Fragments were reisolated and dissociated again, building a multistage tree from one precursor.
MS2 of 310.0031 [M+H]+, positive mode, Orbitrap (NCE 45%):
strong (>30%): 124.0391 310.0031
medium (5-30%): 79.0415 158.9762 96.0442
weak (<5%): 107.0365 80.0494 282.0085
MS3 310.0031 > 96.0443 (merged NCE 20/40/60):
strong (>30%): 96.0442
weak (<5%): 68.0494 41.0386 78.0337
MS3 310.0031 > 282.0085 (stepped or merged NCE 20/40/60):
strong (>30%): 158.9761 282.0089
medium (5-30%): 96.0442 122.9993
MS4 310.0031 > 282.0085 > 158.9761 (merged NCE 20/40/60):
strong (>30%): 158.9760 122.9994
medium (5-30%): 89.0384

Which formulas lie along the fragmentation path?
C14H10Cl2NO3+ -(C9H4Cl2O2)-> C5H6NO+
C14H10Cl2NO3+ -(CO)-> C13H10Cl2NO2+ -(C6H5NO2)-> C7H5Cl2+
FORMULA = C14H9Cl2NO3
SMILES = O=C(COC(=O)c1ccncc1)c1ccc(Cl)c(Cl)c1
